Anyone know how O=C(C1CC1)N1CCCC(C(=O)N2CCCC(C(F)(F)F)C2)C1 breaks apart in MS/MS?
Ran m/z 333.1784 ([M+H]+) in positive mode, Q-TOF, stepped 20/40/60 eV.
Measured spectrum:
333.180,100.0
180.103,28.8
84.081,27.1
112.076,22.9
265.154,20.4
152.108,14.1
154.085,6.8
236.127,2.4
